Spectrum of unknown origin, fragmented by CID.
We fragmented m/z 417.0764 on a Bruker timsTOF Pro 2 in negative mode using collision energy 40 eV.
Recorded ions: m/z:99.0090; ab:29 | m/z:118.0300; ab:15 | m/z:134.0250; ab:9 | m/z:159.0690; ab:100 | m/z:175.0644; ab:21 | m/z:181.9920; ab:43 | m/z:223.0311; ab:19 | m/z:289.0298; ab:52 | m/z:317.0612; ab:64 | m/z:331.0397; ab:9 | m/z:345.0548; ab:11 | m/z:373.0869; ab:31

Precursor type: [M-H]-. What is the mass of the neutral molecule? 418.0835. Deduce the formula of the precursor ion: C19H17N2O7S-. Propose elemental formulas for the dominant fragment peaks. 317.0612 C15H13N2O4S-; 289.0298 C13H9N2O4S-; 159.0690 C10H9NO-. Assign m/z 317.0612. C15H13N2O4S-. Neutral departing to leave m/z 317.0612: C4H4O3. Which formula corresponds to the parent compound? C19H18N2O7S. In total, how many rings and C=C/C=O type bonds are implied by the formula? 12. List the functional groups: carboxylic acid; lactam; aniline nitrogen; sulfonamide; benzene ring. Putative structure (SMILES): O=C(O)C1CC(=O)N(c2ccc(S(=O)(=O)Nc3ccc4c(c3)OCCO4)cc2)C1. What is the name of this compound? 1-{4-[(2,3-dihydro-1,4-benzodioxin-6-yl)sulfamoyl]phenyl}-5-oxopyrrolidine-3-carboxylic acid.
